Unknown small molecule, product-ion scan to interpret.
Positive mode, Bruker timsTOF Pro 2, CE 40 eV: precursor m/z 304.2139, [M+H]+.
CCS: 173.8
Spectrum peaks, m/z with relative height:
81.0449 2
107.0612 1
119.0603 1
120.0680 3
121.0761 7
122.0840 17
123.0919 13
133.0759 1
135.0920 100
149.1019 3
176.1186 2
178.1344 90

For [M+H]+ the neutral molecule weighs 304.2139 - 1.0073 = 303.2066.
Filtering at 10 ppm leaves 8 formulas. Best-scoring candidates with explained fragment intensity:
C13H26FN5O2 -1.4 ppm, 14%
C16H25N5O +2.4 ppm, 98%
C14H30N3O2P -3.1 ppm, 14%
C13H29N5OS -8.8 ppm, 13%
C16H25N5O explains the most fragment signal, so it is taken as the formula (+2.4 ppm, 7 rings plus double bonds).
Assign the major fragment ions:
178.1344 C10H16N3+, loss of C6H10N2O
135.0920 C8H11N2+, loss of C8H15N3O
123.0919 C7H11N2+, loss of C9H15N3O
122.0840 C7H10N2+, loss of C9H16N3O
121.0761 C7H9N2+, loss of C9H17N3O
120.0680 C7H8N2+, loss of C9H18N3O
Matched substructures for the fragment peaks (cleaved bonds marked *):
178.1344 *C(C)NCC1CCCn2ccnc21
135.0920 *CC1CCCn2ccnc21
123.0919 *C1CCCn2ccnc21
122.0840 *C1CCCn2ccnc21
In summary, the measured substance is C1CC(CNC(C)c2nc(CCCC)no2)c2nccn2C1, of composition C16H25N5O.
